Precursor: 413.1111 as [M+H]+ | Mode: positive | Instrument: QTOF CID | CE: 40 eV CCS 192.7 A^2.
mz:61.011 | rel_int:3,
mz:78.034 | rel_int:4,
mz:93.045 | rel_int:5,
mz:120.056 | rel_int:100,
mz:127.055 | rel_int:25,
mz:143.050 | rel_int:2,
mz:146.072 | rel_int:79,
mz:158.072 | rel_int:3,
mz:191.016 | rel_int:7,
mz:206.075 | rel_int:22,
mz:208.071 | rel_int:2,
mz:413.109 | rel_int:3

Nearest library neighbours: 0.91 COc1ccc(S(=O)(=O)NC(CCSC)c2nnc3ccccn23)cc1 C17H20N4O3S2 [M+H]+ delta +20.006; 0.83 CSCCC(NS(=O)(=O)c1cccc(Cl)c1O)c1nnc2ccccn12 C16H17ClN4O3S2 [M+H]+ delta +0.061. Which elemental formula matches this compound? C20H20N4O2S2. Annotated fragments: 206.075 C10H12N3S+, 191.016 C10H7O2S+, 158.072 C9H8N3+, 146.072 C8H8N3+, 127.055 C10H7+, 120.056 C6H6N3+. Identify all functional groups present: sulfonamide; thioether; benzene ring; pyridine. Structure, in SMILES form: CSCCC(NS(=O)(=O)c1cccc2ccccc12)c1nnc2ccccn12. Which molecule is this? N-[3-(methylsulfanyl)-1-{[1,2,4]triazolo[4,3-a]pyridin-3-yl}propyl]naphthalene-1-sulfonamide.
